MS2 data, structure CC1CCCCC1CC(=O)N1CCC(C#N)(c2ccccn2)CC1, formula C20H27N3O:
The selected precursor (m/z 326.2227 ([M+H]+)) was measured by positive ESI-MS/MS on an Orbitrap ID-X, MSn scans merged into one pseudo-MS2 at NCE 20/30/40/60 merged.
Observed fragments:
mz,intensity,formula
55.054,11,C4H7+
69.070,31,C5H9+
93.070,3,C7H9+
95.085,10,C7H11+
97.101,3,C7H13+
111.117,13,C8H15+
117.057,13,C8H7N+
121.101,5,C9H13+
132.081,16,C9H10N+
139.112,11,C9H15O+
142.053,3,C9H6N2+
143.060,14,C9H7N2+
144.068,8,C9H8N2+
144.081,8,C10H10N+
155.060,3,C10H7N2+
159.092,3,C10H11N2+
162.091,4,C10H12NO+
171.092,63,C11H11N2+
188.118,100,C11H14N3+
326.223,8,C20H28N3O+
